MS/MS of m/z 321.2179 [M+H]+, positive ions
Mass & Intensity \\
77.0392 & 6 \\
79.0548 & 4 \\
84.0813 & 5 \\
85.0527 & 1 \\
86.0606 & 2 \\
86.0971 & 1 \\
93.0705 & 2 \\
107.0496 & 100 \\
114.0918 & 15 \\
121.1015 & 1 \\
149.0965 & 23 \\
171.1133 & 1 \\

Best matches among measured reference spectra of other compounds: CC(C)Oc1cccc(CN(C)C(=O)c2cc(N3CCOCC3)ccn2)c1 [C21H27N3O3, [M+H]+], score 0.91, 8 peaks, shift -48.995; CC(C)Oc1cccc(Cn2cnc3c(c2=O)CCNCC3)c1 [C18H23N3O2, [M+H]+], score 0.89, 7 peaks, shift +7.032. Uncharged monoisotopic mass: 320.2100. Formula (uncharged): C18H28N2O3. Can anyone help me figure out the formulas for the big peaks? 149.0965 C10H13O+, 114.0918 C6H12NO+, 107.0496 C7H7O+, 84.0813 C5H10N+, 77.0392 C6H5+. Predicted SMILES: CCN1CCOC(C(=O)N(C)Cc2cccc(OC(C)C)c2)C1. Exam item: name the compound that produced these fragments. 4-ethyl-N-methyl-N-{[3-(propan-2-yloxy)phenyl]methyl}morpholine-2-carboxamide. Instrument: Bruker timsTOF Pro 2. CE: 40 eV. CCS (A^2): 183.3.
